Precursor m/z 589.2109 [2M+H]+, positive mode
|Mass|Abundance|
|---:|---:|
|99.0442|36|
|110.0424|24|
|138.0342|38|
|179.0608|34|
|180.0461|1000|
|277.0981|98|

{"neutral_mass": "294.1016", "formula": "C14H15FN2O4", "fragments": "277.0981 C14H14FN2O3+, 180.0461 C9H7FNO2+, 99.0442 C5H7O2+", "groups": "carboxylic acid, amide, benzene ring, aryl fluoride", "smiles": "C1CC1(CNC(=O)c1ccc(F)c(NC(C)=O)c1)C(=O)O", "instrument": "Bruker timsTOF Pro 2", "collision_energy": "60 eV", "ccs": "226.3"}
